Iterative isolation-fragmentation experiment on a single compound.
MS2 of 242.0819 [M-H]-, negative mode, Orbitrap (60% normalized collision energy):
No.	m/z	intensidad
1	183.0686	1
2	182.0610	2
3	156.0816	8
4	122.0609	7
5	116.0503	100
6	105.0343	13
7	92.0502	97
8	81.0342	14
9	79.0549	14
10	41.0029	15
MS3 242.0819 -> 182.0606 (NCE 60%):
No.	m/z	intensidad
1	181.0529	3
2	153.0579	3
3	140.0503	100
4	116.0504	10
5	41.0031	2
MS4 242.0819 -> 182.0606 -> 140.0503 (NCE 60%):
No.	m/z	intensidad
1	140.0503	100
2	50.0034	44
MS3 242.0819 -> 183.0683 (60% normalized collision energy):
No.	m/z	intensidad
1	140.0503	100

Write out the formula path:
C14H12NO3- -(C2H4O2)-> C12H8NO- -(C2H2O)-> C10H6N-
C14H12NO3- -(C2H3O2)-> C12H9NO-
{"formula": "C14H13NO3", "smiles": "Cc1cc(=O)n(-c2ccccc2)c(C)c1C(=O)O"}
